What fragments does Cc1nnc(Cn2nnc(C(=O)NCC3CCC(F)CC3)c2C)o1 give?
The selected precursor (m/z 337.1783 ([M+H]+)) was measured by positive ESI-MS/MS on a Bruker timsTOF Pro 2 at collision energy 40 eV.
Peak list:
<peaks>
"109.040","100" <C5H5N2O+>
"95.086","16" <C7H11+>
"97.040","11" <C4H5N2O+>
"85.040","9" <C3H5N2O+>
"150.067","7" <C7H8N3O+>
"98.047","7"
"138.067","6" <C6H8N3O+>
"152.082","5"
"111.056","5"
"81.045","4"
"83.061","4"
"140.082","4"
</peaks>
CCS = 185.7
